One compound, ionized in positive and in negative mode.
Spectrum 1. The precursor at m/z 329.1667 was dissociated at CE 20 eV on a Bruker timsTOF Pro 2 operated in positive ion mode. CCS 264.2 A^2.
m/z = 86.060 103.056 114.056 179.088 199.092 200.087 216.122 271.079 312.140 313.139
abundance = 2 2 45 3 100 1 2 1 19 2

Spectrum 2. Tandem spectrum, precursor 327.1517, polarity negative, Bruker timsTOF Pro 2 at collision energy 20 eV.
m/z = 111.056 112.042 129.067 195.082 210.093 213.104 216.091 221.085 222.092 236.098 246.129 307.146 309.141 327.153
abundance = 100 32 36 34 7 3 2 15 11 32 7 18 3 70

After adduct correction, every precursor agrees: 328.1594 from 329.1667 as [M+H]+, 328.1590 from 327.1517 as [M-H]-.
What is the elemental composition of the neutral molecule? C19H21FN2O2. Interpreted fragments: from the [M-H]- precursor, 307.146 C19H19N2O2-, 236.098 C12H13FN2O2-, 129.067 C5H9N2O2-, 112.042 C5H6NO2-, 111.056 C5H7N2O-. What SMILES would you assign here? NC(=O)CC(C)C(=O)NC(Cc1ccccc1)c1ccccc1F. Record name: N-[1-(2-fluorophenyl)-2-phenylethyl]-2-methylbutanediamide.
